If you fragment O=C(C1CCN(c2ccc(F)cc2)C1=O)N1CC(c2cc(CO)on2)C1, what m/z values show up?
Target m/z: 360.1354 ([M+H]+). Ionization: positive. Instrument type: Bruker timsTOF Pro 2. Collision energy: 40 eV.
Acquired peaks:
178.067 100
206.062 74
155.082 52
126.056 50
150.072 20
122.041 14
80.050 6
82.066 6
109.077 6
108.045 5
205.078 4
135.048 3
95.061 3
136.056 3
68.050 3
150.035 2
218.062 2
95.030 2
